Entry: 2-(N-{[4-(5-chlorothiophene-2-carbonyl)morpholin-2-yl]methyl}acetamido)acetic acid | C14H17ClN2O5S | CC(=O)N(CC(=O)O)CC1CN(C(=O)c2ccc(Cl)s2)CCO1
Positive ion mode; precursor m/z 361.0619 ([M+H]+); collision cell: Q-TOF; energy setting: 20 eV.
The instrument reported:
strong (>30%): 319.0520
medium (5-30%): 114.0560 144.9527 243.0980 244.0205 273.0481 315.0575 361.0638
weak (<5%): 187.9955 199.1037 199.1093 232.0023 244.0264 320.0513
